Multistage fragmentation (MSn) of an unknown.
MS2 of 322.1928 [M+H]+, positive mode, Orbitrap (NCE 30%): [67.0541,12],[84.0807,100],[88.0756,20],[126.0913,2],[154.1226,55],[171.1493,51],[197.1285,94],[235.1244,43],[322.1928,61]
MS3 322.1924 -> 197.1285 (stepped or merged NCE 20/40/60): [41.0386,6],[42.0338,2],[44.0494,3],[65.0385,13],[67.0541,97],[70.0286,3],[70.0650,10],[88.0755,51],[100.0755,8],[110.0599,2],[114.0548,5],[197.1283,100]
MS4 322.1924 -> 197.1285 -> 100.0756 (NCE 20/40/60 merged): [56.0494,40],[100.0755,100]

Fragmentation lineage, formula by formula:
C17H25FN3O2+ -(C7H8FN)-> C10H17N2O2+ -(C5H7NO)-> C5H10NO+
formula	C17H24FN3O2
smiles	O=C(NCc1ccc(F)cc1)NCC1(N2CCOCC2)CCC1
